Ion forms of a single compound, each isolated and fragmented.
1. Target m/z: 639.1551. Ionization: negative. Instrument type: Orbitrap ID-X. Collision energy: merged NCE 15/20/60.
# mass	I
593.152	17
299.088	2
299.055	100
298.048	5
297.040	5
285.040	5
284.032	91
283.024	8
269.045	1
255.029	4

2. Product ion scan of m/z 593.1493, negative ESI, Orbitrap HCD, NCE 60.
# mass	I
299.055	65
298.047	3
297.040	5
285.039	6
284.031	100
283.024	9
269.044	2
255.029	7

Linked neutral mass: 594.1569 from 639.1551 as [M+HCOO]-, 594.1566 from 593.1493 as [M-H]-
Formula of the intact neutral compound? C27H30O15
Top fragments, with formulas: from the [M-H]- precursor, 299.055 C16H11O6-, 285.039 C15H9O6-, 284.031 C15H8O6-, 283.024 C15H7O6-, 255.029 C14H7O5-
Assigned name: 3'-Methoxyapiin
Deduced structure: COc1cc(-c2cc(=O)c3c(O)cc(OC4OC(CO)C(O)C(O)C4OC4OCC(O)(CO)C4O)cc3o2)ccc1O
Occurrence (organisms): Apium graveolens
